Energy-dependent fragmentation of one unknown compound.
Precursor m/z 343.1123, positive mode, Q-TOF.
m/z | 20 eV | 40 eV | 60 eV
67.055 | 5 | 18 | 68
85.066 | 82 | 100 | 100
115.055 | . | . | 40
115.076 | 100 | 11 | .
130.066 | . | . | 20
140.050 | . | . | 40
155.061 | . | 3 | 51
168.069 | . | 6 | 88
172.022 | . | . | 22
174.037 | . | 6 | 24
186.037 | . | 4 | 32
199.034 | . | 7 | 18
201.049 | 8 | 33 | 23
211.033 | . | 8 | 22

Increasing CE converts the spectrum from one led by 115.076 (C6H11O2+) to one led by 85.066 (C5H9O+).
Note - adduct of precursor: [M+H]+. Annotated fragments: 211.033 C12H7N2S+, 201.049 C11H9N2S+, 199.034 C11H7N2S+, 186.037 C11H8NS+, 174.037 C10H8NS+, 172.022 C10H6NS+, 115.076 C6H11O2+, 85.066 C5H9O+. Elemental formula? C18H18N2O3S. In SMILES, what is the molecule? N#Cc1cc(-c2ccccc2)sc1NC(=O)COCC1CCCO1. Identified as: N-(3-cyano-5-phenylthiophen-2-yl)-2-[(oxolan-2-yl)methoxy]acetamide.
